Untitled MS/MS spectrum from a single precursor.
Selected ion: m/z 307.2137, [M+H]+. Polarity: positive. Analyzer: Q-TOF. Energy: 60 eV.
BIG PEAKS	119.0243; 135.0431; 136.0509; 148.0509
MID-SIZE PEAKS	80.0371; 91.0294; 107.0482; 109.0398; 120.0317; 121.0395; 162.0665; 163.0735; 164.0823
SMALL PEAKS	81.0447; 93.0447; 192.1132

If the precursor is [M+H]+, then M = 307.2137 - 1.0073 = 306.2064 Da.
Of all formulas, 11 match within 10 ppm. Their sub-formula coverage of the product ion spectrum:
C16H26N4O2 +2.8 ppm, 100%
C11H27ClN8 +5.6 ppm, 84%
C9H23FN10O +7.8 ppm, 25%
Fragment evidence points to C16H26N4O2; deviation +2.8 ppm, 6 rings plus double bonds.
Assign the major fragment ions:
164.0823 C8H10N3O+, loss of C8H17NO
162.0665 C8H8N3O+, loss of C8H19NO
148.0509 C7H6N3O+, loss of C9H21NO
136.0509 C6H6N3O+, loss of C10H21NO
121.0395 C6H5N2O+, loss of C10H22N2O
120.0317 C6H4N2O+, loss of C10H23N2O
119.0243 C6H3N2O+, loss of C10H24N2O
Top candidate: N-[6-(diethylamino)pyridin-3-yl]-2,6-dimethylmorpholine-4-carboxamide, C16H26N4O2, SMILES CCN(CC)c1ccc(NC(=O)N2CC(C)OC(C)C2)cn1
